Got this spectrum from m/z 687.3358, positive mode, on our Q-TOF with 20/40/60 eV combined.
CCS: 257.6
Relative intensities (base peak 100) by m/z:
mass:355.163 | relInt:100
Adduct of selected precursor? [2M+Na]+. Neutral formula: C18H24N2O4. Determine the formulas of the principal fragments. 355.163 C18H24N2NaO4+.
